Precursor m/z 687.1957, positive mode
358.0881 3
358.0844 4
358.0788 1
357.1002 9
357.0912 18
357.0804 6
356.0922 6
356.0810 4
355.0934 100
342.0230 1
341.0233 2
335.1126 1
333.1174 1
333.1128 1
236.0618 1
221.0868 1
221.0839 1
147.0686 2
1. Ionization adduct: [2M+Na]+
2. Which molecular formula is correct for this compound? C16H17ClN4O2
3. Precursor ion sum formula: C32H34Cl2N8NaO4+
4. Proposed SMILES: c1cccc(-n2ccc(NC(=O)CC3CCCC(=O)N3)n2)c1Cl
5. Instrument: Bruker timsTOF Pro 2
6. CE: 40 eV
7. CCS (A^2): 238.9
